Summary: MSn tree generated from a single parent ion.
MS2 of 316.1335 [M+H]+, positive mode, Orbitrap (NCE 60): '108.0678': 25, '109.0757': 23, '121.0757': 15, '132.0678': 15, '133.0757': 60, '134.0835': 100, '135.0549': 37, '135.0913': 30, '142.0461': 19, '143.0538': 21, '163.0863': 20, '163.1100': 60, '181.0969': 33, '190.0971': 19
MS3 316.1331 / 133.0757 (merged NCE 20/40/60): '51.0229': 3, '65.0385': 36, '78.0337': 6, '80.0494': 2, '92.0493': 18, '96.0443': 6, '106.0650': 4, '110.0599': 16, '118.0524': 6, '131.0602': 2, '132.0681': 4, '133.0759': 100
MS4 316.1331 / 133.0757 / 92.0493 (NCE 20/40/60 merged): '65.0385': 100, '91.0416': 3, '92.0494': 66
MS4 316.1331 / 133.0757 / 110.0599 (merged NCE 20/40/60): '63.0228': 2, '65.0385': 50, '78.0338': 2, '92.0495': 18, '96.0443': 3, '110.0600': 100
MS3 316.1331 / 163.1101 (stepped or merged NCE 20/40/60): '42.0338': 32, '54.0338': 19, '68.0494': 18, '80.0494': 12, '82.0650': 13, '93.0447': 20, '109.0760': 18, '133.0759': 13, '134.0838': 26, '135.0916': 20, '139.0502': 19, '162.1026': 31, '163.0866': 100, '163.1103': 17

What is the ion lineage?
C13H22N3O4S+, minus C5H13NO4S gives C8H9N2+, minus C2H3N gives C6H6N+
C13H22N3O4S+, minus C4H9O4S gives C9H13N3+
Best-fit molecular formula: C13H21N3O4S. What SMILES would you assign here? CCCS(=O)(=O)N1CCCC(c2nc(C(=O)O)c(C)[nH]2)C1.
